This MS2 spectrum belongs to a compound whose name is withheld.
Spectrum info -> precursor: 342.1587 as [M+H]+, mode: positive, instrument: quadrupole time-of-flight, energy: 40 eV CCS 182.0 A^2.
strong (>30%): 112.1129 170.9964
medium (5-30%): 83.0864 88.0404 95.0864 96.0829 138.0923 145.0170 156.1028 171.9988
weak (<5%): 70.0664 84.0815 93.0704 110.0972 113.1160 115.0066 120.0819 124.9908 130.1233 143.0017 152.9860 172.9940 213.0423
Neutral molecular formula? C16H24ClN3O3
Structure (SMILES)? O=C(Nc1cc(Cl)cnc1OC(C)C)N1CCCC(C)(O)CC1
